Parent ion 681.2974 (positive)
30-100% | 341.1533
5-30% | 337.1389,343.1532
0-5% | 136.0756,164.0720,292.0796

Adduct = [2M+H]+
Neutral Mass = 340.1457
Formula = C16H24N2O4S
Smiles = C1CCCCC1CNC(=O)CS(=O)(=O)Cc1ccn(C)c(=O)c1
Instrument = Bruker timsTOF Pro 2
Collision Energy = 40 eV
Ccs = 255.7
